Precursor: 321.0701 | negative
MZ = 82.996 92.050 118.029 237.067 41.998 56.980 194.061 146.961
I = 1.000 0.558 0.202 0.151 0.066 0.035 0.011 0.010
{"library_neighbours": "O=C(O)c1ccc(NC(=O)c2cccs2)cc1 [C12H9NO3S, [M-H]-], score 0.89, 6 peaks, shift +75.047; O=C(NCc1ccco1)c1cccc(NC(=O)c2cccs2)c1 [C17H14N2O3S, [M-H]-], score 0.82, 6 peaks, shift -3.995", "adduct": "[M-H]-", "neutral_mass": "322.0776", "formula": "C18H14N2O2S", "fragments": "237.067 C14H9N2O2-; 118.029 C7H4NO-; 92.050 C6H6N-; 82.996 C4H3S-; 41.998 CNO-", "smiles": "O=C(Nc1ccccc1)c1ccc(NC(=O)c2cccs2)cc1", "instrument": "Orbitrap ID-X", "collision_energy": "NCE 60"}
